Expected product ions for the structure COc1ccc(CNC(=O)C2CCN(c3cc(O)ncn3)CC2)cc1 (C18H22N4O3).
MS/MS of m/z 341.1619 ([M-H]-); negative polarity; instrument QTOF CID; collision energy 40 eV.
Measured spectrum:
68.014 [40], 109.028 [31], 110.036 [999], 120.045 [59], 122.036 [262], 151.088 [41], 204.076 [36], 341.161 [98]
CCS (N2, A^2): 178.0
